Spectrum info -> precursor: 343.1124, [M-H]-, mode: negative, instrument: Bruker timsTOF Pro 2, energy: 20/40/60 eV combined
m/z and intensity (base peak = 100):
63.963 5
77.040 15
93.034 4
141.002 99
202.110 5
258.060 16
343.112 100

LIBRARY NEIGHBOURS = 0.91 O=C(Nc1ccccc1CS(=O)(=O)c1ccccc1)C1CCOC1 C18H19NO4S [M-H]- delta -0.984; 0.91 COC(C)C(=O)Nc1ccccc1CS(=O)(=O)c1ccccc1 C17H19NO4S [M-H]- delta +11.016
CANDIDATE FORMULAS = C18H20N2O3S (+0.6 ppm), C16H22FO5P (+2.3 ppm), C11H25N2O6PS (+7.5 ppm); 79 CHNOPSFCl formulas within 10 ppm
FORMULA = C18H20N2O3S
PRECURSOR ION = C18H19N2O3S-
FRAGMENTS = 258.060 C14H12NO2S-; 202.110 C12H14N2O-; 141.002 C6H5O2S-; 77.040 C6H5-; 63.963 O2S-
SMILES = O=C(CNc1cccc(CS(=O)(=O)c2ccccc2)c1)NC1CC1
NAME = 2-({3-[(benzenesulfonyl)methyl]phenyl}amino)-N-cyclopropylacetamide
